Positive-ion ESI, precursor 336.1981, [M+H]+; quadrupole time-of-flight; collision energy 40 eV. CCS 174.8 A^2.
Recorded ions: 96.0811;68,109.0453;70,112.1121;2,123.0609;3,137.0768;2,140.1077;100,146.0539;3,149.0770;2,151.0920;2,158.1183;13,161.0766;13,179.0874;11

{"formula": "C19H26FNO3", "smiles": "CC(CC(=O)N1CCCC(CCC(=O)O)C1)Cc1cccc(F)c1"}
